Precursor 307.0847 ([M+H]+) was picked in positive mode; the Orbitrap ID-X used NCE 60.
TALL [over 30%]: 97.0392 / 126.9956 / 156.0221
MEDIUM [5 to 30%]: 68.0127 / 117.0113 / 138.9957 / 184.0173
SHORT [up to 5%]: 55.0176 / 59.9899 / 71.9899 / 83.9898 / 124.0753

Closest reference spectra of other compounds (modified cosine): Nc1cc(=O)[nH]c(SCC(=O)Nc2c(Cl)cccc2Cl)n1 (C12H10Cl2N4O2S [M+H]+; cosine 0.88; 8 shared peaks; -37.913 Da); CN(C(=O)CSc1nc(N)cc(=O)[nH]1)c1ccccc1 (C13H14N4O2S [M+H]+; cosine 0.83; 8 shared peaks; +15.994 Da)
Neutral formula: C13H14N4O3S
Deduced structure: COc1cccc(NC(=O)CSc2nc(=O)cc(N)[nH]2)c1
